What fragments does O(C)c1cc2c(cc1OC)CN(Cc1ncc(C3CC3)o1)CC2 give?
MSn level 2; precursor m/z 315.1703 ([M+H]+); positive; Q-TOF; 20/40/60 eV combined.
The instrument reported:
++, 5-30%: 165.091 [C10H13O2+]	174.092 [C11H12NO+]	175.099 [C11H13NO+]	178.099 [C11H14O2+]	164.083 [C10H12O2+]	179.107 [C11H15O2+]	146.072 [C10H10O+]	190.087 [C11H12NO2+]	177.090 [C11H13O2+]
+++, above 30% of base peak: 206.118 [C12H16NO2+]	122.061 [C7H8NO+]	315.171 [C18H23N2O3+]
